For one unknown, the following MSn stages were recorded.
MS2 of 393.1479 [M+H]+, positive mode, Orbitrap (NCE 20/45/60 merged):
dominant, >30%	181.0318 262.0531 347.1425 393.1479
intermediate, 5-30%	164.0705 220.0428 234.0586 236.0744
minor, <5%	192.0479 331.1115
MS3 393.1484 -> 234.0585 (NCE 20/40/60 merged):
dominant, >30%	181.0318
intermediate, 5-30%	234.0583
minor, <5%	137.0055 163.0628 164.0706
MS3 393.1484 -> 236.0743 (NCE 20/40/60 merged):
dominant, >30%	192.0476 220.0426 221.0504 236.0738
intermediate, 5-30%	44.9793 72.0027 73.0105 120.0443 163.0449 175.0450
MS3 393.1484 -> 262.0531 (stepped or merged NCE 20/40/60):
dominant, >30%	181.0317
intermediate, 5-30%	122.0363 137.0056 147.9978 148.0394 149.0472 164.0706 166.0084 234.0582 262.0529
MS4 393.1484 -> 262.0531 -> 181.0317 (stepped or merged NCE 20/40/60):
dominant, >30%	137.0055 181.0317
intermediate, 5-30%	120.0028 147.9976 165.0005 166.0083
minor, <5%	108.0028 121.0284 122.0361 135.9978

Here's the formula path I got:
C19H25N2O5S+ -(C7H13NO3)-> C12H12NO2S+
C19H25N2O5S+ -(C7H11NO3)-> C12H14NO2S+
C19H25N2O5S+ -(C6H13NO2)-> C13H12NO3S+
- Which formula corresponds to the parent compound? C19H24N2O5S
- Assigned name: EiM08-12818
- Structure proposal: COc1ccc(-c2nc(C)c(C(=O)NC(CC(C)C)C(=O)O)s2)cc1OC
